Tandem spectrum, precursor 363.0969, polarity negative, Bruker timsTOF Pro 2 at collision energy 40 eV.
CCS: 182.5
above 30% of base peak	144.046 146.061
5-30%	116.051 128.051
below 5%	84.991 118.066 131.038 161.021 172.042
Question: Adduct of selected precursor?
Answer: [M-H]-
Question: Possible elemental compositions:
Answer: C20H19ClF2O2 (0.0 ppm), C11H24O11S (+0.7 ppm), C18H15F3N2O3 (+1.9 ppm), C11H18F2N8S2 (-6.1 ppm); 132 CHNOPSFCl formulas within 10 ppm
Question: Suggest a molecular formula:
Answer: C18H15F3N2O3
Question: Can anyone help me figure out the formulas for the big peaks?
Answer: 146.061 C9H8NO-, 144.046 C9H6NO-, 128.051 C9H6N-
Question: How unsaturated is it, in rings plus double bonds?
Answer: 11
Question: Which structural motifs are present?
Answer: amide, lactam, benzene ring, trifluoromethyl
Question: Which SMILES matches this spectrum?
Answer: O=C1CC(C(=O)NCc2ccc(OC(F)(F)F)cc2)c2ccccc2N1
